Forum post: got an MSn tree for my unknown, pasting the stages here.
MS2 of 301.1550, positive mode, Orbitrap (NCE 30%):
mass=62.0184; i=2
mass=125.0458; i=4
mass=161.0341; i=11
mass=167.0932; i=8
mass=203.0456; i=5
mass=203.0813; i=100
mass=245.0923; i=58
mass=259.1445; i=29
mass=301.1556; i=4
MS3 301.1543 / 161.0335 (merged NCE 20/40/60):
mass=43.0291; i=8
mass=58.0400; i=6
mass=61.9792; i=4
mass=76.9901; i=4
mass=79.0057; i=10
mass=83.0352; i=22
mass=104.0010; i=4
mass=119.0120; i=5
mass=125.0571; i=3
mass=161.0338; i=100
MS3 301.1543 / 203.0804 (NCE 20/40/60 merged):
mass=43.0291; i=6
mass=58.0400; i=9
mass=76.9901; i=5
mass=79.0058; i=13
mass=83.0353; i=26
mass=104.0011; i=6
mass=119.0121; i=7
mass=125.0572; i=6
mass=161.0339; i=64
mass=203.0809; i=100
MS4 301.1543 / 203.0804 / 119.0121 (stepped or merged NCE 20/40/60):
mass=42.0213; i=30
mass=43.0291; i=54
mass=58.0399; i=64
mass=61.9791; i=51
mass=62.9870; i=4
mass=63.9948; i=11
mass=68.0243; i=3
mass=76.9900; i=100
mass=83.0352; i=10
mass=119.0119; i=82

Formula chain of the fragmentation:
C12H22ClN6O+, minus C6H10O gives C6H12ClN6+
Which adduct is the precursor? [M+H]+. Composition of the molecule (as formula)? C12H21ClN6O. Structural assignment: CCCCN(NC(C)=O)c1nc(Cl)nc(NC(C)C)n1. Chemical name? Acetic acid N'-butyl-N'-(4-chloro-6-isopropylamino-[1,3,5]triazin-2-yl)-hydrazide.
